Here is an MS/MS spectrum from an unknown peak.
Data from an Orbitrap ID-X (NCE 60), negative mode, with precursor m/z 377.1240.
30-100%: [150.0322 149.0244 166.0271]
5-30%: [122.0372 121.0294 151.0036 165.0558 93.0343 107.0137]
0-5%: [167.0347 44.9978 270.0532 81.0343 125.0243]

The [M-H]- assignment implies a neutral mass of 377.1240 + 1.0073 = 378.1313 Da.
Within 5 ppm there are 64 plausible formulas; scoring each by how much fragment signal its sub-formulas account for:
C17H24F2O5S +0.1 ppm, 99%
C19H22O8 -0.5 ppm, 100%
C14H23ClN4O6 +1.8 ppm, 100%
C13H23N4O7P +2.2 ppm, 100%
Tie-break: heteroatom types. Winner C19H22O8 (-0.5 ppm, RDBE 9); runner-up C14H23ClN4O6 needs more element kinds.
Major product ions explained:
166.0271 C8H6O4-, loss of C11H15O4
165.0558 C9H9O3-, loss of C10H12O5
150.0322 C8H6O3-, loss of C11H15O5
149.0244 C8H5O3-, loss of C11H16O5
122.0372 C7H6O2-, loss of C12H15O6
121.0294 C7H5O2-, loss of C12H16O6
93.0343 C6H5O-, loss of C13H16O7
These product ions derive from COC(=O)c1ccc(OC(CO)C(O)c2ccc(O)c(OC)c2)c(OC)c1, molecular formula C19H22O8.
Stereochemistry: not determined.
